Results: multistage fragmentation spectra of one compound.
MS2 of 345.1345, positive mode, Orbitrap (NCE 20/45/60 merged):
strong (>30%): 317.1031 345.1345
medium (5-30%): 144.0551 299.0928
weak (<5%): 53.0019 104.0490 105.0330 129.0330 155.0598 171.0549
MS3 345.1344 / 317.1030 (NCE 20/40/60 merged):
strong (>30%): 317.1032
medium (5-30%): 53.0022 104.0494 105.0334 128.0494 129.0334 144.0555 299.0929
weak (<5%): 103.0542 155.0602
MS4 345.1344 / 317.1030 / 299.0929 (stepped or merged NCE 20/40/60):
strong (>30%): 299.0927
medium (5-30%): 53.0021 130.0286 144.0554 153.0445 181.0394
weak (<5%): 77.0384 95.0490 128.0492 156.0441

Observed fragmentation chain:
C20H17N4O2+, minus C2H4 gives C18H13N4O2+, minus H2O gives C18H11N4O+
State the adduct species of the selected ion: [M+H]+. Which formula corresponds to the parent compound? C20H16N4O2. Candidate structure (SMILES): CCOC(=O)c1cnc2nc(-c3ccccc3)nn2c1-c1ccccc1. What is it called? ethyl 2,7-diphenyl[1,2,4]triazolo[1,5-a]pyrimidine-6-carboxylate.
